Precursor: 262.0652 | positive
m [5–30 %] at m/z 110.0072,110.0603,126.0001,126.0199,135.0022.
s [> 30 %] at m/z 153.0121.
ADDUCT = [M+H]+
NEUTRAL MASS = 261.0572
FORMULA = C12H11N3O2S
FRAGMENTS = 153.0121 C6H5N2OS+; 135.0022 C6H3N2S+; 110.0603 C6H8NO+
GROUPS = thiophene; pyrimidine
SMILES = Cc1noc(C)c1Cn1cnc2ccsc2c1=O
INSTRUMENT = Bruker timsTOF Pro 2
COLLISION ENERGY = 40 eV
CCS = 214.4
